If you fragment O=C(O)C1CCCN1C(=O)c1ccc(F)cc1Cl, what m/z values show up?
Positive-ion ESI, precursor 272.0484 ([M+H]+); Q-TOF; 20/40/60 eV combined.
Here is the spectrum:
156.9865 100 C7H3ClFO+
128.9909 35 C6H3ClF+
108.9845 11 C6H2Cl+
226.0436 10 C11H10ClFNO+
